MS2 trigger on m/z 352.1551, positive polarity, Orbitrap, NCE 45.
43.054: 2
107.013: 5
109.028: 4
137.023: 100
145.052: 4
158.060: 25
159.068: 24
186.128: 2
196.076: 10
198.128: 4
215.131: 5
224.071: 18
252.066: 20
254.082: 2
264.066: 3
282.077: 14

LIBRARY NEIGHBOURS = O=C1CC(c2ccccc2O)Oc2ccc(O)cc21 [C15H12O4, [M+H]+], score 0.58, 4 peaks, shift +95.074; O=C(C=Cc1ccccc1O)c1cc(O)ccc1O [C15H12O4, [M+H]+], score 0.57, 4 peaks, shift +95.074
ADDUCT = [M+H]+
FORMULA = C21H21NO4
SMILES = CCCCCN1C(=O)C2(COc3cc4c(cc32)OCO4)c2ccccc21
